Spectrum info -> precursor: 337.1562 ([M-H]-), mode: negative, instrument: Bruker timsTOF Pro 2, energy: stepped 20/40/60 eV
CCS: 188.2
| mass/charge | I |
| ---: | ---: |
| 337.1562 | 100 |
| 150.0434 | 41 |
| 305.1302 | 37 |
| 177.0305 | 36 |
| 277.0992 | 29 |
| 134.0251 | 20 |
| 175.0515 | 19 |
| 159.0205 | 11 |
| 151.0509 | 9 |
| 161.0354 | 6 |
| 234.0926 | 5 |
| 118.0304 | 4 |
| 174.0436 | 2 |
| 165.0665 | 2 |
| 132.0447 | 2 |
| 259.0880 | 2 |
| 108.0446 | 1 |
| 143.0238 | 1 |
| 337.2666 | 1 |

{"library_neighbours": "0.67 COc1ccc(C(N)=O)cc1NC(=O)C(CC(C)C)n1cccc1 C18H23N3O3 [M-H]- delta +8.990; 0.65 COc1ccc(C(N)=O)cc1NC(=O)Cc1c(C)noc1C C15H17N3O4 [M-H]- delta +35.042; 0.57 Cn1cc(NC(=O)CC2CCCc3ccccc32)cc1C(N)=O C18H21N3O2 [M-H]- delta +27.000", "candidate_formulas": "C11H24FN6O3P (+1.0 ppm), C20H22N2O3 (+1.3 ppm), C14H27ClN2O5 (+7.8 ppm); 45 CHNOPSFCl formulas within 10 ppm", "formula": "C20H22N2O3", "smiles": "N(C(=O)CC1CCCc2ccccc21)c1cc(C(N)=O)ccc1OC"}
